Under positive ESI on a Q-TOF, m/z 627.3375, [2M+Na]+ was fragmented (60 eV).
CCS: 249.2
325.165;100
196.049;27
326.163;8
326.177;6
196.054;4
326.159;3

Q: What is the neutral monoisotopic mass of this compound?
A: 302.1743
Q: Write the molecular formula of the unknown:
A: C16H22N4O2
Q: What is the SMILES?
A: CCC1(C)CN(C(=O)NCc2cn3ccccc3n2)CCO1
Q: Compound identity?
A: 2-ethyl-N-({imidazo[1,2-a]pyridin-2-yl}methyl)-2-methylmorpholine-4-carboxamide
